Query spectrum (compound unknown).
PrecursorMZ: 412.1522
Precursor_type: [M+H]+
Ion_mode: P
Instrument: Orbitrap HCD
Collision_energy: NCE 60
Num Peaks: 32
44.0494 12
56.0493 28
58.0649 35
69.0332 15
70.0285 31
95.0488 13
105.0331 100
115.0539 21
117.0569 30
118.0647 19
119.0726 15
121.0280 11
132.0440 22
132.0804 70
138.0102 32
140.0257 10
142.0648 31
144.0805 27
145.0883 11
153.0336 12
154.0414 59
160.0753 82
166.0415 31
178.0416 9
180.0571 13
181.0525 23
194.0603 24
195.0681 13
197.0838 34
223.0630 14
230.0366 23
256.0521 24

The [M+H]+ assignment implies a neutral mass of 412.1522 - 1.0073 = 411.1449 Da.
Within 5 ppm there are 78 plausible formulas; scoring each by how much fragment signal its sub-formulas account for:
C15H22F4N5O2P +0.5 ppm, 95%
C12H26N7O5PS -1.1 ppm, 97%
C17H28F2NO4PS +1.1 ppm, 97%
C21H22ClN5O2 -3.1 ppm, 100%
Top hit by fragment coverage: C21H22ClN5O2 [-3.1 ppm, RDBE 13]
Main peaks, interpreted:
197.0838 C10H14ClN2+, loss of C11H9N3O2
166.0415 C9H9ClN+, loss of C12H14N4O2
154.0414 C8H9ClN+, loss of C13H14N4O2
142.0648 C10H8N+, loss of C11H15ClN4O2
138.0102 C7H5ClN+, loss of C14H18N4O2
132.0804 C9H10N+, loss of C12H13ClN4O2
117.0569 C8H7N+, loss of C13H16ClN4O2
70.0285 C3H4NO+, loss of C18H19ClN4O
58.0649 C3H8N+, loss of C18H15ClN4O2
Everything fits CCC(C(=O)N1CCN(c2cccc(Cl)c2)CC1)n1nnc2ccccc2c1=O, a C21H22ClN5O2 molecule.
